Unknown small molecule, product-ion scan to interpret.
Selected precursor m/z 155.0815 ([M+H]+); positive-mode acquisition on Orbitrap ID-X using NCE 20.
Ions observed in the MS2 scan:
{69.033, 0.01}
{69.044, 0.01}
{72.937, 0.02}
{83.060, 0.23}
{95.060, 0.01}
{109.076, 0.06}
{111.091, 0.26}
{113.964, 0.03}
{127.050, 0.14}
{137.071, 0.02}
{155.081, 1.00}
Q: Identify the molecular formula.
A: C7H10N2O2
Q: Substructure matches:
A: carboxylic acid, pyrazole
Q: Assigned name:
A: 1-Ethyl-5-methyl-1H-pyrazole-4-carboxylic acid
Q: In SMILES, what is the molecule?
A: CCn1ncc(C(=O)O)c1C
